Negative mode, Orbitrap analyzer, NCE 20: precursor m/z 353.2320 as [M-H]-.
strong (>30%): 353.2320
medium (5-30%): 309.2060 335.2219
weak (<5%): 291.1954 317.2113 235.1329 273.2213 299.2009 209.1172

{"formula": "C20H34O5", "name": "(Z)-7-[(1R,3R,5S)-3,5-dihydroxy-2-[(E,3S)-3-hydroxyoct-1-enyl]cyclopentyl]hept-5-enoic acid", "smiles": "CCCCCC(O)C=CC1C(O)CC(O)C1CC=CCCCC(=O)O", "reported_from": "Larix sibirica, Homo sapiens, Allium sativum, Allium cepa and 1 more"}
